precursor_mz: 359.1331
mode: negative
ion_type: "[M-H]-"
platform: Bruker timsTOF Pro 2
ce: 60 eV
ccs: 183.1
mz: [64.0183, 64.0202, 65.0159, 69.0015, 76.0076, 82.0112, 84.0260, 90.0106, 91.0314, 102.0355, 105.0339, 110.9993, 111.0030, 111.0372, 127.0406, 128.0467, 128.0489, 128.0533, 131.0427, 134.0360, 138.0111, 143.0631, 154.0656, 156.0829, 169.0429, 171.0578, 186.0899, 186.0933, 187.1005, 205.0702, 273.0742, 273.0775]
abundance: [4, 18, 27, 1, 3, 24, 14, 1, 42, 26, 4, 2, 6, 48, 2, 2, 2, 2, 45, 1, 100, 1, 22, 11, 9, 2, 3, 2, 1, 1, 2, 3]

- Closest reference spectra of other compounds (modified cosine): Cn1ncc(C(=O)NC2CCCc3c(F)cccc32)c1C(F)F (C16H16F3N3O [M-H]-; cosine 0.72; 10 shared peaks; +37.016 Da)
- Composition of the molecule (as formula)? C18H18F2N4O2
- Note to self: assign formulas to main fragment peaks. 154.0656 C11H8N-; 138.0111 C5HFN3O-; 131.0427 C5H5F2N2-
- Connectivity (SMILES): Cn1ncc(C(=O)NC2(c3cccc(C#N)c3)CCOCC2)c1C(F)F
